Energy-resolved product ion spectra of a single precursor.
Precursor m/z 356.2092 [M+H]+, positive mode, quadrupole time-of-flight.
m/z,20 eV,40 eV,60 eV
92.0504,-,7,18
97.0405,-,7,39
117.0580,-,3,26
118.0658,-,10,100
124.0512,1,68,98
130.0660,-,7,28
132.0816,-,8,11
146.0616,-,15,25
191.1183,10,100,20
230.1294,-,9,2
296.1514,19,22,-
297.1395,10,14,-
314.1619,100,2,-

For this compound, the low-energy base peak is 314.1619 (C16H20N5O2+) and the high-energy base peak is 118.0658 (C8H8N+).
{"fragments": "314.1619 C16H20N5O2+; 296.1514 C16H18N5O+; 191.1183 C11H15N2O+; 146.0616 C9H8NO+; 132.0816 C9H10N+; 130.0660 C9H8N+; 124.0512 C5H6N3O+; 118.0658 C8H8N+", "formula": "C19H25N5O2", "smiles": "CCN1C(=O)CC(CNc2nccnc2OC(C)C)C1c1cccnc1", "name": "(4S,5R)-1-ethyl-4-({[3-(propan-2-yloxy)pyrazin-2-yl]amino}methyl)-5-(pyridin-3-yl)pyrrolidin-2-one"}
